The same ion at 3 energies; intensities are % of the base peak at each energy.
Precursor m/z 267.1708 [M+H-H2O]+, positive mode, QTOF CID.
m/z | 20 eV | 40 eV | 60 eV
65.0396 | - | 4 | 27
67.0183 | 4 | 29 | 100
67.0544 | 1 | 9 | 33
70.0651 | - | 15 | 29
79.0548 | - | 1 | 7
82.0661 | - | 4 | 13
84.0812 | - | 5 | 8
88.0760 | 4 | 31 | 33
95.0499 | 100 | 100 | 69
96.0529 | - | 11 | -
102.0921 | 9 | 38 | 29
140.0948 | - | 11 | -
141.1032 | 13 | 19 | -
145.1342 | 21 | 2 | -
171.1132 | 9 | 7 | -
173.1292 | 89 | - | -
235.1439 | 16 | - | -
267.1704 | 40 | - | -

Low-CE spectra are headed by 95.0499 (C6H7O+); high-CE spectra are headed by 67.0183 (C4H3O+).
- Main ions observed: 235.1439 C13H19N2O2+, 173.1292 C8H17N2O2+, 145.1342 C7H17N2O+, 141.1032 C7H13N2O+, 140.0948 C7H12N2O+, 102.0921 C5H12NO+, 95.0499 C6H7O+, 88.0760 C4H10NO+
- What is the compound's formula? C14H24N2O4
- Canonical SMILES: C1(O)(CC(=O)N2CCCN(CCOC)C(=O)C2)CCC1
- What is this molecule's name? 4-[2-(1-hydroxycyclobutyl)acetyl]-1-(2-methoxyethyl)-1,4-diazepan-2-one
